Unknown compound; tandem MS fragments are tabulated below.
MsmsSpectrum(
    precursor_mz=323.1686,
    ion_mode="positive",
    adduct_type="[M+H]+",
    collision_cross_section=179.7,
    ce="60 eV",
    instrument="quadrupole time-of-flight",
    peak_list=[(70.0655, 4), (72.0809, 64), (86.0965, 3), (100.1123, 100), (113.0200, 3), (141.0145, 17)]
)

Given [M+H]+, one obtains M = 323.1686 - 1.0073 = 322.1613 Da.
Candidates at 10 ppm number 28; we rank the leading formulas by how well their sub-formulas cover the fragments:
C11H18N10O2 -0.3 ppm, 100%
C11H26N6OS2 +1.2 ppm, 100%
C16H20F2N4O +2.5 ppm, 100%
C13H27ClN4OS +5.9 ppm, 100%
C9H17F3N10 +7.3 ppm, 100%
Tied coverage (C16H20F2N4O / C11H18N10O2). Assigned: C16H20F2N4O | +2.5 ppm | RDBE 8
Which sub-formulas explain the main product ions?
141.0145 C7H3F2O+, loss of C9H18N4
100.1123 C6H14N+, loss of C10H7F2N3O
72.0809 C4H10N+, loss of C12H11F2N3O
70.0655 C4H8N+, loss of C12H13F2N3O
Interpreted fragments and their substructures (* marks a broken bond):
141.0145 *C(=O)c1c(F)cccc1F
100.1123 *CCN(CC)CC
72.0809 *N(CC)CC
70.0655 *N(CC)CC
ID: CCN(CC)CCn1cc(NC(=O)c2c(F)cccc2F)cn1  FORMULA: C16H20F2N4O
